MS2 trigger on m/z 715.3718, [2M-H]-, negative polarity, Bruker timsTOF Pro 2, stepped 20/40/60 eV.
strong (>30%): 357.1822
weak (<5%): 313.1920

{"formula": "C20H26N2O4", "precursor_ion": "C40H51N4O8-", "fragments": "357.1822 C20H25N2O4-, 313.1920 C19H25N2O2-", "smiles": "c1(C(=O)N2CCCC(CCC(=O)O)C2)ccc(N2CCCCC2=O)cc1"}
